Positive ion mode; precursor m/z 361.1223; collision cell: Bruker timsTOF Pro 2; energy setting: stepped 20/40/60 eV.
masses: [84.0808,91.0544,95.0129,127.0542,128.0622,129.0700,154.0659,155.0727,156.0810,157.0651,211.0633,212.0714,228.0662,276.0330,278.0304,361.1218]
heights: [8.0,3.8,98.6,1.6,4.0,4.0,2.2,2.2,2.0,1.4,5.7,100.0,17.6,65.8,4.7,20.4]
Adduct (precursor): [M+H]+
What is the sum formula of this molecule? C18H20N2O4S
Fragment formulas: 276.0330 C13H10NO4S+, 212.0714 C13H10NO2+, 211.0633 C13H9NO2+, 95.0129 C5H3O2+, 84.0808 C5H10N+
Compound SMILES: O=C(c1ccco1)N1CCc2cc(S(=O)(=O)N3CCCCC3)ccc21
Proposed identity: 1-(furan-2-carbonyl)-5-(piperidine-1-sulfonyl)-2,3-dihydro-1H-indole
